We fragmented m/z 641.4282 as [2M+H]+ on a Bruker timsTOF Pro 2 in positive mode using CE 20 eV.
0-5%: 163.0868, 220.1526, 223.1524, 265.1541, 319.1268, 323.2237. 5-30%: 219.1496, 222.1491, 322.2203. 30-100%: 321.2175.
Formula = C18H28N2O3
Fragments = 321.2175 C18H29N2O3+, 222.1491 C13H20NO2+, 219.1496 C13H19N2O+
Name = 3-tert-butyl-1-({3-[(oxan-4-yloxy)methyl]phenyl}methyl)urea
Smiles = CC(C)(C)NC(=O)NCc1cccc(COC2CCOCC2)c1
